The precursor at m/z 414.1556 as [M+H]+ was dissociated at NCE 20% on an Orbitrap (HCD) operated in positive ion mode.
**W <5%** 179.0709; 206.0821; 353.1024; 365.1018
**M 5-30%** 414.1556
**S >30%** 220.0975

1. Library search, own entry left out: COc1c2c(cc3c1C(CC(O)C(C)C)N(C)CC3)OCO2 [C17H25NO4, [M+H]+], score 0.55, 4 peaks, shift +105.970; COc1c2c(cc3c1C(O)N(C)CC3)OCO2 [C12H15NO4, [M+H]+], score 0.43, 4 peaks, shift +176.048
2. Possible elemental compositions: C22H23NO7 (+2.1 ppm), C17H24ClN5O5 (+4.2 ppm), C16H24N5O6P (+4.6 ppm); 68 CHNOPSFCl formulas within 5 ppm
3. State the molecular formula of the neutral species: C22H23NO7
4. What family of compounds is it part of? Alkaloids and derivatives > Phthalide isoquinolines
5. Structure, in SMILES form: COc1ccc2c(c1OC)C(=O)OC2C1c2c(cc3c(c2OC)OCO3)CCN1C
6. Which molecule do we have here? noscapine
7. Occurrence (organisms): Papaver somniferum, Papaver rhoeas and 11 more
